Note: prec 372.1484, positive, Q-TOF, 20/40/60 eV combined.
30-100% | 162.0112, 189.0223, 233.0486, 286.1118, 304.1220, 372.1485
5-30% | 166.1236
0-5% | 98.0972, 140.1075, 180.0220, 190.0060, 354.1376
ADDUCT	[M+H]+
FRAGMENTS	304.1220 C16H19ClN3O+; 286.1118 C16H17ClN3+; 233.0486 C12H10ClN2O+; 189.0223 C10H6ClN2+; 162.0112 C9H5ClN+
FORMULA	C20H22ClN3O2
SMILES	CC1(C)CN(C(=O)C2CC2)CCN1C(=O)c1ccc2ccc(Cl)cc2n1
